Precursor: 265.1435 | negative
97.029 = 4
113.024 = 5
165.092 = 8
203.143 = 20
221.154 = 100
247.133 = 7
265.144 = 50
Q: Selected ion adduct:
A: [M-H]-
Q: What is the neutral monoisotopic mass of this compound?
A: 266.1518
Q: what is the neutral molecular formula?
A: C15H22O4
Q: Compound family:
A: Lipids and lipid-like molecules > Prenol lipids > Terpene lactones
Q: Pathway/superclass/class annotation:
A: Terpenoids > Sesquiterpenoids > Lactarane sesquiterpenoids
Q: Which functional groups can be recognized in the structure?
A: lactone, alcohol
Q: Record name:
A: 5,9-dihydroxy-5,7,7-trimethyl-4,5a,6,8,8a,9-hexahydro-1H-azuleno[5,6-c]furan-3-one
Q: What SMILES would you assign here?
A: CC1(C)CC2C(O)C3=C(CC(C)(O)C2C1)C(=O)OC3
Q: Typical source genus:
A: Lactarius
Q: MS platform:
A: Orbitrap ID-X
Q: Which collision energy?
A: stepped or merged NCE 20/30/60
